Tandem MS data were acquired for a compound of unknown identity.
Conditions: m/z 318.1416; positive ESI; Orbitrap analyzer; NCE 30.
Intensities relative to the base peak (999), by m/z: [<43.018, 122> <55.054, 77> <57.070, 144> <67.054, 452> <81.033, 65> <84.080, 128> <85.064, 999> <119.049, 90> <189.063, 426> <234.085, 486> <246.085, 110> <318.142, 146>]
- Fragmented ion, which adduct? [M+H]+
- Write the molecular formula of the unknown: C14H18F3N3O2
- Write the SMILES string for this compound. O=C(Cn1nc(C(F)(F)F)cc1C1CC1)NCC1CCCO1
- Can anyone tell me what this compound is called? 2-[5-cyclopropyl-3-(trifluoromethyl)-1H-pyrazol-1-yl]-N-(tetrahydro-2-furanylmethyl)acetamide
